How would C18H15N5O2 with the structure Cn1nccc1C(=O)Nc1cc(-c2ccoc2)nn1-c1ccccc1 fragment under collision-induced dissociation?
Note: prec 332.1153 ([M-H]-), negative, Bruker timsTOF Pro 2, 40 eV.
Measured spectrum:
  81.0455(53)
  130.0167(5)
  207.0567(5)
  221.0602(5)
  222.0665(23)
  224.0467(5)
  250.0616(100)
  332.1145(91)
CCS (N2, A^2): 182.0
